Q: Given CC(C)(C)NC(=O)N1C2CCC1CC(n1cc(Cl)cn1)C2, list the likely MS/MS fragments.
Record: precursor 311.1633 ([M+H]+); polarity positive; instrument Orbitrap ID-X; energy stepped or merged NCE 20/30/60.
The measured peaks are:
67.0538 0.16
68.0491 0.16
91.0538 0.18
93.0695 0.59
95.0487 0.06
103.0053 0.08
105.0442 0.03
110.0961 1.00
212.0948 0.87
238.0741 0.97
255.1005 0.42
311.1610 0.13
